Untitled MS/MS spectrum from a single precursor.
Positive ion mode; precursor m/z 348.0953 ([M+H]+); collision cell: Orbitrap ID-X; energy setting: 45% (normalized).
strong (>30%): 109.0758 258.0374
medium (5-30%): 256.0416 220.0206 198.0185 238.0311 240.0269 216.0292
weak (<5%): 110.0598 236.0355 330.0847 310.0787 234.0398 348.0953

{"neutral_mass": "347.0882", "precursor_ion": "C17H13F3N3O2+", "fragments": "240.0269 C11H5F3NO2+, 220.0206 C11H4F2NO2+, 109.0758 C6H9N2+", "formula": "C17H12F3N3O2", "rdbe": "12", "groups": "amide; benzene ring; pyridine; trifluoromethyl", "smiles": "Cc1ccnc(NC(=O)c2c[nH]c3c(C(F)(F)F)cccc3c2=O)c1"}
